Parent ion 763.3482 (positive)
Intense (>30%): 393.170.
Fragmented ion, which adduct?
[2M+Na]+
From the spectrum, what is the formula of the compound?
C20H23FN4O2
Which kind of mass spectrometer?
Bruker timsTOF Pro 2
Which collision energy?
60 eV
Collision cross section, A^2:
278.4
